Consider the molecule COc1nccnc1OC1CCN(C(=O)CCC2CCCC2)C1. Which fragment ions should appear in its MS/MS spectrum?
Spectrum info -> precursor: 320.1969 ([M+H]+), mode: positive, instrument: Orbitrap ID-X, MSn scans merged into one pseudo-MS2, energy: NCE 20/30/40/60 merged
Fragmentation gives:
m/z=55.054 intensity=94 assignment=C4H7+ / m/z=68.049 intensity=25 assignment=C4H6N+ / m/z=70.065 intensity=1000 assignment=C4H8N+ / m/z=79.054 intensity=61 assignment=C6H7+ / m/z=96.044 intensity=67 assignment=C5H6NO+ / m/z=112.027 intensity=20 assignment=C4H4N2O2+ / m/z=127.050 intensity=130 assignment=C5H7N2O2+ / m/z=194.154 intensity=410 assignment=C12H20NO+ / m/z=196.108 intensity=21 assignment=C9H14N3O2+ / m/z=320.198 intensity=106 assignment=C17H26N3O3+
